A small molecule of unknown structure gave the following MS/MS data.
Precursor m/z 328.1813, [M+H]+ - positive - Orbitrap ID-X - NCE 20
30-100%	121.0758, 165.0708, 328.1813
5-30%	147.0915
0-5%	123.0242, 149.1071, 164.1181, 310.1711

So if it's [M+H]+, the molecule itself is 328.1813 - 1.0073 = 327.1740 Da.
Neutral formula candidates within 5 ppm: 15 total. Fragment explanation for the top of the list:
C9H20F3N9O -0.8 ppm, 54%
C19H22FN3O -2.0 ppm, 100%
C11H24ClF2N7 -2.9 ppm, 54%
Most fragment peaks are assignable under C19H22FN3O, so it is kept (-2.0 ppm, RDBE 10).
Breaking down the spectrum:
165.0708 C10H10FO+, loss of C9H13N3
147.0915 C9H11N2+, loss of C10H12FNO
121.0758 C7H9N2+, loss of C12H14FNO
Substructure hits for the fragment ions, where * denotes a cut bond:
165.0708 *CCCC(=O)c1ccc(F)cc1
147.0915 *CCN(CC*)c1ccccn1
What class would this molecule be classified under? Organooxygen compounds / Carbonyl compounds
Solution: Azaperone (C19H22FN3O), SMILES C(CCN1CCN(c2ccccn2)CC1)C(=O)c1ccc(F)cc1.
